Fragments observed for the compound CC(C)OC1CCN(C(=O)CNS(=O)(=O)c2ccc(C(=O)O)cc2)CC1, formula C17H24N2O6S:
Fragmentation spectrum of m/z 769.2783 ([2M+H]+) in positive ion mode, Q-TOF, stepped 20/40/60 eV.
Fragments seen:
+++ 30-100%: 385.142 [C17H25N2O6S+]
++ 5-30%: 84.082 [C5H10N+] / 181.107
+ 0-5%: 214.018 [C8H8NO4S+]
CCS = 278.2
